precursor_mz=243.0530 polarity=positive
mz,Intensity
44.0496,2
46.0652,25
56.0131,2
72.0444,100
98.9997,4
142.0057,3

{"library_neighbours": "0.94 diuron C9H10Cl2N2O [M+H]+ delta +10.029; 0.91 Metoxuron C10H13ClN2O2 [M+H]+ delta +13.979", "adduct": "[M+H]+", "candidate_formulas": "C10H11ClN2O3 (-0.4 ppm), C6H9F3N4OS (+3.3 ppm), C11H6F4N2 (-4.1 ppm); 11 CHNOPSFCl formulas within 5 ppm", "formula": "C10H11ClN2O3", "fragments": "72.0444 C3H6NO+, 46.0652 C2H8N+", "smiles": "CN(C)C(=O)Nc1ccc(C(=O)O)c(Cl)c1", "name": "2-chloro-4-[(dimethylcarbamoyl)amino]benzoic acid", "instrument": "Orbitrap ID-X", "collision_energy": "NCE 60"}
